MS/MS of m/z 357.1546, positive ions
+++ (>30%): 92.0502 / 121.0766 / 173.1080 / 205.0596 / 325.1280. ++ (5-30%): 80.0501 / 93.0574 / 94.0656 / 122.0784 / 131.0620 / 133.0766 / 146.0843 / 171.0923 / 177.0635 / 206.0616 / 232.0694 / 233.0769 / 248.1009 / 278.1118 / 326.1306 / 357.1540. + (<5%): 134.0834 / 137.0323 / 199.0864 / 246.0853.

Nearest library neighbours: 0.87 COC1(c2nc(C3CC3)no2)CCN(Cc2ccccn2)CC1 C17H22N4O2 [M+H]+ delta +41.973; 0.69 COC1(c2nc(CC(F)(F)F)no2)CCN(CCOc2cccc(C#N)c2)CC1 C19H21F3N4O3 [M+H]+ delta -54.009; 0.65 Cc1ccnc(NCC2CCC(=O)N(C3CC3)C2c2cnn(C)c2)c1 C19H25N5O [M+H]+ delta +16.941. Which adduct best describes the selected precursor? [M+H]+. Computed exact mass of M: 356.1460. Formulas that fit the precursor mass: C12H25ClN4O6 (+3.0 ppm), C18H20N4O4 (-3.2 ppm), C16H19F3N4O2 (+3.7 ppm), C18H26ClFN2S (-4.5 ppm); 69 CHNOPSFCl formulas within 10 ppm. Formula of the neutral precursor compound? C16H19F3N4O2. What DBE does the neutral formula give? 8. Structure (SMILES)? COC1(c2nc(CC(F)(F)F)no2)CCN(Cc2ccccn2)CC1. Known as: 2-({4-methoxy-4-[3-(2,2,2-trifluoroethyl)-1,2,4-oxadiazol-5-yl]piperidin-1-yl}methyl)pyridine. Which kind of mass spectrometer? Bruker timsTOF Pro 2. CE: 40 eV. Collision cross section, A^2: 181.9.
